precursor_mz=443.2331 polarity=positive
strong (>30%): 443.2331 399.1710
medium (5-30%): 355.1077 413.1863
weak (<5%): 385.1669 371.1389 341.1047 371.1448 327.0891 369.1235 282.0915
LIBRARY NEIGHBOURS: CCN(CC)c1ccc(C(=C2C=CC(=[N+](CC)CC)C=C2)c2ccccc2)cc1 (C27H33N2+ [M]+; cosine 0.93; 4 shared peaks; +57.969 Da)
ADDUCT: [M]+
FORMULA: C28H31N2O3+
FRAGMENTS: 413.1863 C26H25N2O3+; 399.1710 C25H23N2O3+; 385.1669 C25H23NO3+
GROUPS: carboxylic acid, aniline nitrogen, benzene ring
SMILES: CCN(CC)c1ccc2c(-c3ccccc3C(=O)O)c3ccc(=[N+](CC)CC)cc-3oc2c1
NAME: Rhodamine B cation
INSTRUMENT: Orbitrap ID-X, MSn scans merged into one pseudo-MS2
COLLISION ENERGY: merged NCE 20/40/60/75
